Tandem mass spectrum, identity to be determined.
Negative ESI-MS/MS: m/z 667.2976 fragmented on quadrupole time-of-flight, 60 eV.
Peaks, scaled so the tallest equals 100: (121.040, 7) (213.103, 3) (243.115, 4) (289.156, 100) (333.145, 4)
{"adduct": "[2M-H]-", "neutral_mass": "334.1529", "formula": "C17H22N2O5", "rdbe": "8", "name": "6-{[(1R,3R)-3-ethoxy-7-oxaspiro[3.5]nonan-1-yl]carbamoyl}pyridine-3-carboxylic acid", "smiles": "CCOC1CC(NC(=O)c2ccc(C(=O)O)cn2)C12CCOCC2"}
